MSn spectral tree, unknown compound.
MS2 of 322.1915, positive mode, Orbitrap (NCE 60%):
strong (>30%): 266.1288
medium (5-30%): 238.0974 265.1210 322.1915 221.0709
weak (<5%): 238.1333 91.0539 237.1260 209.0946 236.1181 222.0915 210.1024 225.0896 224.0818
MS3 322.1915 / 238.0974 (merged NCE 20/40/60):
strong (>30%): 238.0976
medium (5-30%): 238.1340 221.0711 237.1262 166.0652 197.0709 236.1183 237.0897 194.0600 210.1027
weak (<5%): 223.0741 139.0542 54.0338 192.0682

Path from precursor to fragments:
C20H24N3O+, minus C6H12 gives C14H12N3O+
1. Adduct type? [M+H]+
2. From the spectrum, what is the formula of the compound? C20H23N3O
3. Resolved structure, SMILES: c1cc(-c2c(C#N)c(N)nc3c2CCCC3)ccc1OCCCC
4. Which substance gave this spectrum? 2-amino-4-(4-butoxyphenyl)-5,6,7,8-tetrahydro-3-quinolinecarbonitrile
